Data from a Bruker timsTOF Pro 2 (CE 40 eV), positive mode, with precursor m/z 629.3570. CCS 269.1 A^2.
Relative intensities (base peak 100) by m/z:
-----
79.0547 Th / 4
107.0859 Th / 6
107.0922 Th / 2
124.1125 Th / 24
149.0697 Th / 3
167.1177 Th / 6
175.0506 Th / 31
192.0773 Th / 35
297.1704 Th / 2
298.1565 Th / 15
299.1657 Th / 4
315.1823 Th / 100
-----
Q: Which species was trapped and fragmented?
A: [2M+H]+
Q: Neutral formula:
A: C17H22N4O2
Q: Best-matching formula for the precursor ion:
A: C34H45N8O4+
Q: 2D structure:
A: Cn1cc(-c2ccoc2C(=O)NC2CCC3(CC2)CC3N)cn1
